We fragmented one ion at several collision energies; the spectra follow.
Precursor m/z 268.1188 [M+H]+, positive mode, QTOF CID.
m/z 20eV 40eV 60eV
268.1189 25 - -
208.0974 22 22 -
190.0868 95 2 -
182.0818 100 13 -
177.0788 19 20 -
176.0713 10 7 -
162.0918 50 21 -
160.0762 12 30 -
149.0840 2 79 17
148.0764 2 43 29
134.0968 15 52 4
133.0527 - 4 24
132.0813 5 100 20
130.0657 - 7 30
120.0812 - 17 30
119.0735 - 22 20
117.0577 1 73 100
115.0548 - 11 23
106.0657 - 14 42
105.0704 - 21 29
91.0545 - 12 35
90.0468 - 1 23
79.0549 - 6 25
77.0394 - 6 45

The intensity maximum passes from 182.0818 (C9H12NO3+) at low energy to 117.0577 (C8H7N+) at high energy.
Question: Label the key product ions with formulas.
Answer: 208.0974 C11H14NO3+, 190.0868 C11H12NO2+, 182.0818 C9H12NO3+, 177.0788 C10H11NO2+, 162.0918 C10H12NO+, 160.0762 C10H10NO+, 149.0840 C9H11NO+, 148.0764 C9H10NO+
Question: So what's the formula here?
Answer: C13H17NO5
Question: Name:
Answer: 2-[4-(2-methoxypropanamido)-3-methylphenoxy]acetic acid
Question: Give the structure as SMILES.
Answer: O(C)C(C)C(=O)Nc1ccc(OCC(=O)O)cc1C
